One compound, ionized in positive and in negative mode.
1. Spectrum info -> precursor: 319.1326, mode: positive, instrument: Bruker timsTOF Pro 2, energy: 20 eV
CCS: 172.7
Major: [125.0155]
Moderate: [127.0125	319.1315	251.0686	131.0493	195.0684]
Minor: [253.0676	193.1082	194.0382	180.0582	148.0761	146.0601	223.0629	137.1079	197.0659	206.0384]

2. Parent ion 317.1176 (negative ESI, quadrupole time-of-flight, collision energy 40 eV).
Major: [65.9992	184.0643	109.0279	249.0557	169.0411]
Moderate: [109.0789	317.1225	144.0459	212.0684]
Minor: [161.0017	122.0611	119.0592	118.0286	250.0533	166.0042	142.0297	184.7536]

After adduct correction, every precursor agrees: 318.1253 from 319.1326 as [M+H]+, 318.1249 from 317.1176 as [M-H]-.
1. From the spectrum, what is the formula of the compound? C16H19ClN4O
2. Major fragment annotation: from the [M+H]+ precursor, 251.0686 C11H12ClN4O+; 194.0382 C10H9ClNO+; 193.1082 C9H13N4O+; 180.0582 C10H11ClN+; 125.0155 C7H6Cl+
3. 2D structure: Cc1n[nH]nc1C(=O)N(Cc1ccccc1Cl)C1CCCC1
